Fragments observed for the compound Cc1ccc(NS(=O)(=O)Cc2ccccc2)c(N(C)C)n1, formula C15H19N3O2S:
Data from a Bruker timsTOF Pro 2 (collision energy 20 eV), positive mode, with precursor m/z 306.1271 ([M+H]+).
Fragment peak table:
| m/z | rel. int. | ion |
|---|---|---|
| 91.054 | 81 | C7H7+ |
| 122.084 | 507 | C7H10N2+ |
| 150.103 | 48 | C8H12N3+ |
| 151.111 | 999 |  |
| 242.165 | 85 |  |
| 306.127 | 226 | C15H20N3O2S+ |
Collision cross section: 166.7
